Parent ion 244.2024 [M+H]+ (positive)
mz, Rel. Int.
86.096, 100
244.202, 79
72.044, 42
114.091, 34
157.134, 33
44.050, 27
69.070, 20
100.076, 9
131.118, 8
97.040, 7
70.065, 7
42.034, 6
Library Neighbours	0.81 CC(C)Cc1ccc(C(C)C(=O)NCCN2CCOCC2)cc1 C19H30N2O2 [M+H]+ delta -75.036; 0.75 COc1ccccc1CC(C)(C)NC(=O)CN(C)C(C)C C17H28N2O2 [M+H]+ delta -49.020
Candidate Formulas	C12H25N3O2 (+1.8 ppm)
Formula	C12H25N3O2
Neutral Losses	C4H9NO (morpholine) to 157.134
Smiles	CCC(C)C(N)C(=O)NCCN1CCOCC1
Instrument	Orbitrap ID-X, MSn scans merged into one pseudo-MS2
Collision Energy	merged NCE 20/30/40/60
